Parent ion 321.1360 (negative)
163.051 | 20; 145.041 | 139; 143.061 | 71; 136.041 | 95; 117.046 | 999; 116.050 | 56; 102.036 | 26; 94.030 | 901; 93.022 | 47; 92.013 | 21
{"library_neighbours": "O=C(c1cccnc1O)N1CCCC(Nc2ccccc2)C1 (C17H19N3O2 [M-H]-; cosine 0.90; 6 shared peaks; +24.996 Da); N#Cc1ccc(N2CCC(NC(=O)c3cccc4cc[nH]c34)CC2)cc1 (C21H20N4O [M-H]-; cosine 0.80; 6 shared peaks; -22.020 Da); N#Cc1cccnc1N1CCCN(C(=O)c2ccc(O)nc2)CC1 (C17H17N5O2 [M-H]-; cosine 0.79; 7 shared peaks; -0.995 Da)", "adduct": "[M-H]-", "formula": "C18H18N4O2", "fragments": "145.041 C8H5N2O-; 117.046 C7H5N2-; 94.030 C5H4NO-", "rdbe": "12", "smiles": "N1(C(=O)c2cccnc2O)CCCN(c2ccccc2C#N)CC1", "instrument": "Bruker timsTOF Pro 2", "collision_energy": "60 eV", "ccs": "176.8"}
